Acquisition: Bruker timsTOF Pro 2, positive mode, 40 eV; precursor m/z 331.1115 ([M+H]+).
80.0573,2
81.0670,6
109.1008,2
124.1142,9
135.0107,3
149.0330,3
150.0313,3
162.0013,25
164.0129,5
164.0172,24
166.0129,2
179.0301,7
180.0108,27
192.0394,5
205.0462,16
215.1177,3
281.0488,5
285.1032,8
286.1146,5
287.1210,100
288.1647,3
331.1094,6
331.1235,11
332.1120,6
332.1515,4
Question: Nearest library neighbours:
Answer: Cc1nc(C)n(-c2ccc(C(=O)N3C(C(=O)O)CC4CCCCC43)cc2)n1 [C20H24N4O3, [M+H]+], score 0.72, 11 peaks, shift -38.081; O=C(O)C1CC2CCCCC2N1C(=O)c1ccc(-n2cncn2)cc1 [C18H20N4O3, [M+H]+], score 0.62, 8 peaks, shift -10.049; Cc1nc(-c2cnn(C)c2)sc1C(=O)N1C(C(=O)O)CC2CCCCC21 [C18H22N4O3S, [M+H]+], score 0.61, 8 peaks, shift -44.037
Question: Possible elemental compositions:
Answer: C17H18N2O3S (+1.2 ppm), C12H19ClN6OS (+3.8 ppm), C16H21Cl2FN2 (-7.1 ppm); 74 CHNOPSFCl formulas within 10 ppm
Question: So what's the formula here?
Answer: C17H18N2O3S
Question: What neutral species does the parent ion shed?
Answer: CO2 (carbon dioxide) to 287.1210, CH2O2 (formic acid (or H2O + CO)) to 285.1032
Question: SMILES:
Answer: O=C(O)C1CC2CCCCC2N1C(=O)c1ccc2ncsc2c1
